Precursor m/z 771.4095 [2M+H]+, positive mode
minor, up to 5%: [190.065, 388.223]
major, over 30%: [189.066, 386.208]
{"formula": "C21H27N3O4", "fragments": "386.208 C21H28N3O4+, 189.066 C10H9N2O2+", "groups": "carboxylic acid, amide, piperidine, furan, pyrazole", "smiles": "Cc1ccc(-c2nn(C)cc2C(=O)N2CCC3CC(CC(=O)O)CCC3C2)o1", "name": "2-{2-[1-methyl-3-(5-methylfuran-2-yl)-1H-pyrazole-4-carbonyl]-decahydroisoquinolin-6-yl}acetic acid", "instrument": "Bruker timsTOF Pro 2", "collision_energy": "20/40/60 eV combined", "ccs": "283.9"}
